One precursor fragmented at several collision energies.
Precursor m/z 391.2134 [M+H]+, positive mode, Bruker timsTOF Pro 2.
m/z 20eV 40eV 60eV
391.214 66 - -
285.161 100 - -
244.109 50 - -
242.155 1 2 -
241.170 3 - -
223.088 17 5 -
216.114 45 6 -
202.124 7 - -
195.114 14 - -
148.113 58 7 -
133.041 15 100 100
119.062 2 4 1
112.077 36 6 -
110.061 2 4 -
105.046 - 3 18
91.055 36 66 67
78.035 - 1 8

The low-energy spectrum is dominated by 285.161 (C17H21N2O2+), the high-energy spectrum by 133.041 (C7H5N2O+).
1. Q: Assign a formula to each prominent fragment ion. 285.161 C17H21N2O2+, 244.109 C13H14N3O2+, 223.088 C14H11N2O+, 216.114 C12H14N3O+, 195.114 C10H15N2O2+, 148.113 C10H14N+, 133.041 C7H5N2O+, 112.077 C6H10NO+
2. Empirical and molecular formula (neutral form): C23H26N4O2
3. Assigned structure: Cn1cc(C#N)cc1C(=O)N1CCC(C(=O)N(Cc2ccccc2)C2CC2)CC1
